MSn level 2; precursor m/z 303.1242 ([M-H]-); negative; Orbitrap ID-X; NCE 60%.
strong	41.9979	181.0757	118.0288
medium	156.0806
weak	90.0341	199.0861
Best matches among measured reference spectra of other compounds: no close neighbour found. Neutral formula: C18H16N4O. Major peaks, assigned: 181.0757 C12H9N2-, 156.0806 C11H10N-, 41.9979 CNO-. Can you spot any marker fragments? 41.9979 = cyanate. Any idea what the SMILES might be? Cc1ccc2nc(C)c(C(=O)NN=Cc3cccnc3)cc2c1.
